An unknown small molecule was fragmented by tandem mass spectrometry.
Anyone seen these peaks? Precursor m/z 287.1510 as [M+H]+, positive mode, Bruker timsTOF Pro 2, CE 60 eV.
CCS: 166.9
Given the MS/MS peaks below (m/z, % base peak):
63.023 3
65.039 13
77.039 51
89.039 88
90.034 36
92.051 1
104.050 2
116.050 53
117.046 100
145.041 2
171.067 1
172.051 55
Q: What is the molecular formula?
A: C15H18N4O2
Q: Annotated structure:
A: CC1CN(C(=O)c2cnn(-c3ccccc3)n2)C(C)CO1
